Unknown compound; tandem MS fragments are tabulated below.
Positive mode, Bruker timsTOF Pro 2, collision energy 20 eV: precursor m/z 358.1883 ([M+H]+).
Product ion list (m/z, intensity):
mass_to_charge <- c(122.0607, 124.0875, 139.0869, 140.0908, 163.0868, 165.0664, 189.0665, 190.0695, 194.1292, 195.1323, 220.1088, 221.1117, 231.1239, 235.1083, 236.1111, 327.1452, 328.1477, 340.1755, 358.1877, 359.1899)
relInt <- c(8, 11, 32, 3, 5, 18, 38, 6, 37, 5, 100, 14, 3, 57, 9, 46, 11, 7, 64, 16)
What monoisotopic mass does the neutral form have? 357.1801
Which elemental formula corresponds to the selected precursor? C18H24N5O3+
Assign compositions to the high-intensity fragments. 327.1452 C17H19N4O3+; 235.1083 C12H15N2O3+; 220.1088 C11H14N3O2+; 194.1292 C10H16N3O+; 189.0665 C10H9N2O2+
The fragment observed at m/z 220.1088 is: C11H14N3O2+
Losses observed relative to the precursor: CH5N (methylamine) to 327.1452
Write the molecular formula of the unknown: C18H23N5O3
Unsaturation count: 10
Functional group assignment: amide, lactam, methoxy, pyridine, pyrazole
Connectivity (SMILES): COc1cccc(CNC(=O)C2CCC(=O)N(C)C2c2ccnn2C)n1
